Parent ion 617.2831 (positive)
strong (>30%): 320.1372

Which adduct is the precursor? [2M+Na]+
Neutral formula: C17H19N3O2
Which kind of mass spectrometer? Bruker timsTOF Pro 2
Energy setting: 40 eV
Collision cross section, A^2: 241.7
